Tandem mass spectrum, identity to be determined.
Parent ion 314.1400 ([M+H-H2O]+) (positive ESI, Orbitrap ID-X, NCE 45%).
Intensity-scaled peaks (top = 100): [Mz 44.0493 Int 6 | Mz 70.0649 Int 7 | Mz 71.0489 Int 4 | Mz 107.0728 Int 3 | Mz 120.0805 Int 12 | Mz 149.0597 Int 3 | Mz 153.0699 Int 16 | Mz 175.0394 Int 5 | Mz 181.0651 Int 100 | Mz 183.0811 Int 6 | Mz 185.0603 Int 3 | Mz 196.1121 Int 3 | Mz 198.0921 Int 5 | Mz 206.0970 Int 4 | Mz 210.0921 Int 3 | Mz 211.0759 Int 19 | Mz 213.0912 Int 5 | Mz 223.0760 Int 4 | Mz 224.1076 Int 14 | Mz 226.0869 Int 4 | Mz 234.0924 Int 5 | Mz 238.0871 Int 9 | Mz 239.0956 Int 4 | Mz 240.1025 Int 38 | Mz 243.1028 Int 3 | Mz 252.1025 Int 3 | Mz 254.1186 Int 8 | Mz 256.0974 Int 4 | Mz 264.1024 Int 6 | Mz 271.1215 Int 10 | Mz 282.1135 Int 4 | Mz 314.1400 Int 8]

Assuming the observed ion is [M+H-H2O]+, M is 314.1400 + 17.0033 = 331.1433 Da.
Considering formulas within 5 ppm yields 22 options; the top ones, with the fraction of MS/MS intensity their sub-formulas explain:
C10H23ClFN5O4 +3.1 ppm, 81%
C16H18FN5O2 -3.5 ppm, 63%
C9H23FN5O5P +3.6 ppm, 95%
C18H21NO5 +4.0 ppm, 96%
C8H20ClF2N9O -4.4 ppm, 74%
Tied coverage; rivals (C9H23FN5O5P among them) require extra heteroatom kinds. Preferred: C18H21NO5, +4.0 ppm, RDBE 9.
Annotated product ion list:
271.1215 C16H17NO3+, loss of C2H3O
240.1025 C15H14NO2+, loss of C3H6O2 (methyl acetate or propionic acid)
238.0871 C15H12NO2+, loss of C3H8O2
224.1076 C15H14NO+, loss of C3H6O3
211.0759 C14H11O2+, loss of C4H9NO2
181.0651 C13H9O+, loss of C5H11NO3
120.0805 C8H10N+, loss of C10H10O4
Natural-product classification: Alkaloids > Tyrosine alkaloids
Most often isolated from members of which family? Amaryllidaceae
Which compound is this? Tazettine, C18H21NO5, SMILES c12cc3c(cc1OCO2)COC1(O)CN(C)C2CC(OC)C=CC321.
